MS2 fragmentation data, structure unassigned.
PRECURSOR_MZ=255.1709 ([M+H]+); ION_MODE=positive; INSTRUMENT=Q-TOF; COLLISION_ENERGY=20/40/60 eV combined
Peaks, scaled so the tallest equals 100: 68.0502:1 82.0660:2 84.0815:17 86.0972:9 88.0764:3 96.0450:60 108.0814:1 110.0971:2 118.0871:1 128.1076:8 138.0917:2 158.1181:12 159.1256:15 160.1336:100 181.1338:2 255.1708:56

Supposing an [M+H]+ ion, M works out to 255.1709 - 1.0073 = 254.1636 Da.
At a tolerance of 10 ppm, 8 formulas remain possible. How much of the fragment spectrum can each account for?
C10H23FN2O4 -2.2 ppm, 54%
C13H22N2O3 +2.3 ppm, 99%
C11H24F2N2S +3.1 ppm, 11%
C7H23N6O2P +6.3 ppm, 18%
C11H19FN6 -7.5 ppm, 13%
Top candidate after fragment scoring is C13H22N2O3 at +2.3 ppm with RDBE 4.
Annotated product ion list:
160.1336 C8H18NO2+, loss of C5H5NO
159.1256 C8H17NO2+, loss of C5H6NO
158.1181 C8H16NO2+, loss of C5H7NO
128.1076 C7H14NO+, loss of C6H9NO2
96.0450 C5H6NO+, loss of C8H17NO2
86.0972 C5H12N+, loss of C8H11NO3
84.0815 C5H10N+, loss of C8H13NO3
Matched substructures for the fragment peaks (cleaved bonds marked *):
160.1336 *N1CC(COC)OC(C)(C)C1
159.1256 *N1CC(COC)OC(C)(C)C1
158.1181 *N1CC(COC)OC(C)(C)C1
96.0450 *Cc1cnoc1C
The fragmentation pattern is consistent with COCC1CN(Cc2cnoc2C)CC(C)(C)O1, formula C13H22N2O3.
